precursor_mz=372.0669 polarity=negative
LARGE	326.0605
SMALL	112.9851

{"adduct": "[M+HCOO]-", "candidate_formulas": "C16H13N3O3S (+2.9 ppm), C8H18ClN7OS2 (-4.8 ppm), C8H9F4N7O3 (-4.9 ppm); 40 CHNOPSFCl formulas within 5 ppm", "formula": "C16H13N3O3S", "fragments": "326.0605 C16H12N3O3S-", "neutral_losses": "CH2O2 (formic acid from the adduct) to 326.0605", "smiles": "O=C(NCc1ccsc1)c1cc(-c2ccc3c(c2)OCO3)n[nH]1", "instrument": "Orbitrap ID-X", "collision_energy": "15% (normalized)"}
